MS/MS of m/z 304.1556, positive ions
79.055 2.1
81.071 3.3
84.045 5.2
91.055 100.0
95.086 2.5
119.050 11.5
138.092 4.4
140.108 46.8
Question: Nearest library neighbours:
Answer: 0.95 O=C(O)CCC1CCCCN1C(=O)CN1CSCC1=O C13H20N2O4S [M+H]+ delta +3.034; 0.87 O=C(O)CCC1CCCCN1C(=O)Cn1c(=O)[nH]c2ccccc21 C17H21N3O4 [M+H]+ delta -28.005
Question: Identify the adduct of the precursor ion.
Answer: [M+H]+
Question: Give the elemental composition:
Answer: C17H21NO4
Question: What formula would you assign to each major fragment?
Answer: 140.108 C8H14NO+, 119.050 C8H7O+, 91.055 C7H7+
Question: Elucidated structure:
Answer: c1ccc2c(c1)OCC2C(=O)N1CCCCC1CCC(=O)O
Question: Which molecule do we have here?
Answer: 3-[1-(2,3-dihydro-1-benzofuran-3-carbonyl)piperidin-2-yl]propanoic acid
Question: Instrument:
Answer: Bruker timsTOF Pro 2
Question: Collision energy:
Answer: 60 eV
